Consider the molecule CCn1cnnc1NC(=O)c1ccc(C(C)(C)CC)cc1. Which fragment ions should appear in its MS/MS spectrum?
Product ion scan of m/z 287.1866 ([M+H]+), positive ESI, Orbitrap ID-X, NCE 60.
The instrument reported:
91.0538|8; 105.0695|12; 118.0774|57; 119.0852|11; 146.0723|100; 150.0673|19; 160.0881|11; 175.1116|71
